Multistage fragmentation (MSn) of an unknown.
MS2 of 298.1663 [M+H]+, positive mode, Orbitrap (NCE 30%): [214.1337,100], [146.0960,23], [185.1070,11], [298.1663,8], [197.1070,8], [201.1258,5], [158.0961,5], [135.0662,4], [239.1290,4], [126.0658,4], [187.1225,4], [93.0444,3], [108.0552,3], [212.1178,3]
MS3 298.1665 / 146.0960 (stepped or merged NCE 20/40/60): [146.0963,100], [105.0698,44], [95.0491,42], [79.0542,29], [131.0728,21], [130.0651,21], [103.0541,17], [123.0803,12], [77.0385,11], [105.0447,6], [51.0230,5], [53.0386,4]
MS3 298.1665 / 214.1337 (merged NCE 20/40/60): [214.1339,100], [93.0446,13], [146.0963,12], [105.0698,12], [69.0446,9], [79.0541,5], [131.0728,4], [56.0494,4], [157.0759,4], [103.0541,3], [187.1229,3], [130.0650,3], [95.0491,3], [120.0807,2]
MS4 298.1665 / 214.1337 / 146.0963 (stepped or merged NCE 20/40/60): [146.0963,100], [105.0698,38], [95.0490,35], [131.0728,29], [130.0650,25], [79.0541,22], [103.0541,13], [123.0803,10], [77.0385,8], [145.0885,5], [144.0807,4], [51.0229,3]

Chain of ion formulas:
C16H20N5O+, minus C3H4N2O gives C13H16N3+
{"formula": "C16H19N5O", "smiles": "Cc1ccc(C)c(-n2ncc(NCc3noc(C)n3)c2C)c1"}
